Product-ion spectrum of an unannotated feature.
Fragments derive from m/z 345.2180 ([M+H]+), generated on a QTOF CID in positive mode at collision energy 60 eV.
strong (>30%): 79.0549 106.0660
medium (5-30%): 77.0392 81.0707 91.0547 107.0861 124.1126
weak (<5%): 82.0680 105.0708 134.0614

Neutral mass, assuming [M+H]+: 345.2180 - 1.0073 = 344.2107 Da.
Accurate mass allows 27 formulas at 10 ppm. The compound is C20H28N2O3 (+2.1 ppm, 8 rings plus double bonds).
Observed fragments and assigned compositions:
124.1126 C8H14N+, loss of C12H15NO3
107.0861 C8H11+, loss of C12H18N2O3
106.0660 C7H8N+, loss of C13H21NO3
91.0547 C7H7+, loss of C13H22N2O3; benzyl/tropylium
81.0707 C6H9+, loss of C14H20N2O3
79.0549 C6H7+, loss of C14H22N2O3
77.0392 C6H5+, loss of C14H24N2O3; phenyl
Annotation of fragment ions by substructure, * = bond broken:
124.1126 *NC1CC(*)C12CCCC2
107.0861 *C1CC(*)C12CCCC2
106.0660 *Cc1ccc(N*)cc1
91.0547 *Cc1ccc(*)cc1
The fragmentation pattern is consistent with O(CC)C1CC(NC(=O)Cc2ccc(NC(C)=O)cc2)C12CCCC2, formula C20H28N2O3.
